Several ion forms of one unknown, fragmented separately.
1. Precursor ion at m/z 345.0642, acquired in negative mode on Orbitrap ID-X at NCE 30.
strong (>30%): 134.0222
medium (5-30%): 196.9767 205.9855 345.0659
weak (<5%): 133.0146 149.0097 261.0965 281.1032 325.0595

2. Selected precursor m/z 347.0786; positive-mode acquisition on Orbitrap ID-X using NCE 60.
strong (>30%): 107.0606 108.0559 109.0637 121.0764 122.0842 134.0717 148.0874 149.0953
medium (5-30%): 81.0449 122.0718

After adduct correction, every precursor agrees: 346.0715 from 345.0642 as [M-H]-; 346.0713 from 347.0786 as [M+H]+.
Formula:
C13H13F3N4O2S
Annotate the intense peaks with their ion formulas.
from the [M-H]- precursor, 196.9767 C5H2F3NO2S-; 134.0222 C5H3F3N-
2D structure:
C1CC1Cc1ncc(NS(=O)(=O)c2c[nH]c(C(F)(F)F)c2)cn1
